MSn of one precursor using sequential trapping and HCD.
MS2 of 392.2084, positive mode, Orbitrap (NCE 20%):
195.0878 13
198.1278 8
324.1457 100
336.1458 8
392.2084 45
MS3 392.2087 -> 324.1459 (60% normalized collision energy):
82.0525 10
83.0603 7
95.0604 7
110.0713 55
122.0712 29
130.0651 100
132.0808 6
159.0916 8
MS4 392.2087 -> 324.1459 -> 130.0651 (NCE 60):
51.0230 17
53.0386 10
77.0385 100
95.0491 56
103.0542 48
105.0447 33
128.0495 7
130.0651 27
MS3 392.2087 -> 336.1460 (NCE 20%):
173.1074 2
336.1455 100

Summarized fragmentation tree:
C22H26N5O2+ -(C5H8)-> C17H18N5O2+ -(C8H10N4O2)-> C9H8N+
C22H26N5O2+ -(C4H8)-> C18H18N5O2+
adduct	[M+H]+
formula	C22H25N5O2
class	Indoles and derivatives / Pyrroloindoles
smiles	C=CC(C)(C)C12CC3C(=O)NC(Cc4cnc[nH]4)C(=O)N3C1Nc1ccccc12
name	3,12-Dihydroroquefortine
main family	Trichocomaceae
